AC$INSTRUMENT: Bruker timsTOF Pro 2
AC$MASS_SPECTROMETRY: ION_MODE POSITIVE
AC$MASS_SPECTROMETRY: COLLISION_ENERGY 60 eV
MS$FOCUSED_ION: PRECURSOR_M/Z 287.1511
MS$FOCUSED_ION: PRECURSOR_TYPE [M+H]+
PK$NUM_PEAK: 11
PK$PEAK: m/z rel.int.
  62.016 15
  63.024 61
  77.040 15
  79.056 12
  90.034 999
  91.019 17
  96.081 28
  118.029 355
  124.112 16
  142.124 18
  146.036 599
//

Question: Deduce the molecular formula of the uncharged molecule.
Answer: C15H18N4O2
Question: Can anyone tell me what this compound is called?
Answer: 7-{octahydro-2H-pyrano[3,2-c]pyridine-6-carbonyl}-1H-1,2,3-benzotriazole
Question: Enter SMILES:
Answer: O=C(c1cccc2nn[nH]c12)N1CCC2OCCCC2C1
